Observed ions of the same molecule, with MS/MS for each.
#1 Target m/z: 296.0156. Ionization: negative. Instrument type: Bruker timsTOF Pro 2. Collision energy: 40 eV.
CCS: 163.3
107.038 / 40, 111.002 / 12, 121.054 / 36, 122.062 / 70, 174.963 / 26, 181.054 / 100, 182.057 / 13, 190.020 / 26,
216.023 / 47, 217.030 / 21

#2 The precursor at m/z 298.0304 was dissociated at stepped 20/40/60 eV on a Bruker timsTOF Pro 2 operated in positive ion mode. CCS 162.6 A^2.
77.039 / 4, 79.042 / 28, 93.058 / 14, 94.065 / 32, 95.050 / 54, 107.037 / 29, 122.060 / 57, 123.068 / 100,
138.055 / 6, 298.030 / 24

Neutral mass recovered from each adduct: 297.0229 from 296.0156 as [M-H]-; 297.0231 from 298.0304 as [M+H]+.
Deduce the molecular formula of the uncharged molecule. C13H12ClNO3S. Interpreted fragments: from the [M+H]+ precursor, 123.068 C7H9NO+; 122.060 C7H8NO+; 107.037 C6H5NO+; 95.050 C6H7O+; 94.065 C6H8N+. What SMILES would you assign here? COc1cccc(NS(=O)(=O)c2cccc(Cl)c2)c1.
